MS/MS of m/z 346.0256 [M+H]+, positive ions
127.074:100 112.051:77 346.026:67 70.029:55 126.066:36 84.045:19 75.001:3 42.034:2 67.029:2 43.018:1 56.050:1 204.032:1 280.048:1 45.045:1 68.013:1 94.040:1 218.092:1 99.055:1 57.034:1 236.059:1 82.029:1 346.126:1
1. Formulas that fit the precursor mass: C12H12ClN3O5S (-0.9 ppm), C18H10ClF2NS (-2.1 ppm), C11H4FN9O2S (-2.7 ppm); 58 CHNOPSFCl formulas within 5 ppm
2. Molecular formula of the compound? C12H12ClN3O5S
3. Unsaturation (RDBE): 8
4. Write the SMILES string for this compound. c1(C(=O)O)ccc(S(=O)(=O)Nc2cc(OC)n(C)n2)cc1Cl
5. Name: 2-chloro-4-[(5-methoxy-1-methyl-1H-pyrazol-3-yl)sulfamoyl]benzoic acid
6. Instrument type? Orbitrap ID-X
7. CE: merged NCE 20/30/60
